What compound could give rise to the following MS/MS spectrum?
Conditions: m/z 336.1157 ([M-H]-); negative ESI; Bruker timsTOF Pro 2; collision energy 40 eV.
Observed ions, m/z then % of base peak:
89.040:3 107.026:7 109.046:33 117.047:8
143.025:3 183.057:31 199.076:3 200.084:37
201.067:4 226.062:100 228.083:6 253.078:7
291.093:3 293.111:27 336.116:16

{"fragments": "228.083 C14H11FNO-, 226.062 C12H8N3O2-, 183.057 C11H7N2O-, 109.046 C7H6F-", "formula": "C19H16FN3O2", "rdbe": "13", "smiles": "Cc1cc(=O)[nH]c(-c2ccc(NC(=O)c3cc(F)ccc3C)cc2)n1"}
